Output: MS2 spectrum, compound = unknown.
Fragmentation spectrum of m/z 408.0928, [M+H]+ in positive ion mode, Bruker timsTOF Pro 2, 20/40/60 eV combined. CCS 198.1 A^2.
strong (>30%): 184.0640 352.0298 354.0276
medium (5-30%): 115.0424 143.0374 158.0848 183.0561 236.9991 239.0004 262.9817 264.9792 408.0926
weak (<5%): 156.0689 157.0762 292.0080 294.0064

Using [M+H]+, the arithmetic 408.0928 - 1.0073 gives 407.0855 Da for M.
Elemental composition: C18H22BrN3O3, +2.6 ppm, RDBE 9.
My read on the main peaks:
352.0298 C14H15BrN3O3+, loss of butene (C4H8)
292.0080 C12H11BrN3O+, loss of C6H12O2
262.9817 C11H8BrN2O+, loss of C7H15NO2
184.0640 C11H8N2O+, loss of C7H15BrNO2
183.0561 C11H7N2O+, loss of C7H16BrNO2
158.0848 C10H10N2+, loss of C8H13BrNO3
156.0689 C10H8N2+, loss of C8H15BrNO3
What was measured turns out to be Cc1cc(C(=O)NCCC(=O)OC(C)(C)C)nn1-c1ccc(Br)cc1, i.e. C18H22BrN3O3.
